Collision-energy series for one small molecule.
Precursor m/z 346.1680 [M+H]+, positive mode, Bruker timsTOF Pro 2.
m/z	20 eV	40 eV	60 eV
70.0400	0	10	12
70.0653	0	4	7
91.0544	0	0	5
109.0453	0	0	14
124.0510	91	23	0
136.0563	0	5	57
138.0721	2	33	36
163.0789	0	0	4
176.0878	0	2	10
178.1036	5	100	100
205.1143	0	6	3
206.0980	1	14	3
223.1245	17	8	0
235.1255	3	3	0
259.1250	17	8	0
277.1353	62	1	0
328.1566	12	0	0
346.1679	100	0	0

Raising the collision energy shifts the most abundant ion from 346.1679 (C17H21FN5O2+) to 178.1036 (C11H13FN+).
Q: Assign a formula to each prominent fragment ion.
328.1566 C17H19FN5O+, 277.1353 C15H18FN2O2+, 259.1250 C15H16FN2O+, 223.1245 C12H16FN2O+, 206.0980 C12H13FNO+, 178.1036 C11H13FN+, 138.0721 C8H9FN+, 136.0563 C8H7FN+
Provide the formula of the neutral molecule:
C17H20FN5O2
Name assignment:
N-[1-(2-fluoro-5-methylphenyl)-2-oxopiperidin-3-yl]-3-(1H-1,2,4-triazol-1-yl)propanamide
Deduced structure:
Cc1ccc(F)c(N2CCCC(NC(=O)CCn3cncn3)C2=O)c1
